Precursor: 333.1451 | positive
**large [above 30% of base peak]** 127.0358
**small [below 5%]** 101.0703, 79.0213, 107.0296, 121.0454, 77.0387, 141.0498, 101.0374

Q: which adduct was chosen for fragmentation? [M+H]+. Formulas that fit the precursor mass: C11H26Cl2N4O3 (-1.1 ppm), C15H22F2N2O2S (+2.5 ppm), C11H21N6O4P (+4.9 ppm), C12H20F4N2O4 (+5.7 ppm), C15H19F3N2O3 (+9.2 ppm); 61 CHNOPSFCl formulas within 10 ppm. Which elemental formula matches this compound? C15H22F2N2O2S. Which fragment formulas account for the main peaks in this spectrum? 127.0358 C7H5F2+, 101.0703 C4H9N2O+, 79.0213 C2H7OS+. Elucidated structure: CC(CS(C)=O)NC(=O)NC(c1ccc(F)cc1F)C(C)C. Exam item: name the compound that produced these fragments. 1-[1-(2,4-difluorophenyl)-2-methylpropyl]-3-(1-methanesulfinylpropan-2-yl)urea. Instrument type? Bruker timsTOF Pro 2. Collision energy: 60 eV. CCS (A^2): 173.4.
